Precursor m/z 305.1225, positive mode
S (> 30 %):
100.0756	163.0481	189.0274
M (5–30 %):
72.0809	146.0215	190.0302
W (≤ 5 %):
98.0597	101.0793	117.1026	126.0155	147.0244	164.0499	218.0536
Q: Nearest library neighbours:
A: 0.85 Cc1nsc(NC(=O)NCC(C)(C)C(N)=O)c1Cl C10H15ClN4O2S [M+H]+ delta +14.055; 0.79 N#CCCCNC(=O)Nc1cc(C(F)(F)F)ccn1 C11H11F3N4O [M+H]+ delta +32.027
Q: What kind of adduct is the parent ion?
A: [M+H]+
Q: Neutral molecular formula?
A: C12H15F3N4O2
Q: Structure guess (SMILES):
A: FC(F)(F)c1ccnc(NC(=O)NCC(C)(C)C(N)=O)c1
Q: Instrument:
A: Bruker timsTOF Pro 2
Q: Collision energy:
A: 40 eV
Q: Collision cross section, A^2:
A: 165.2
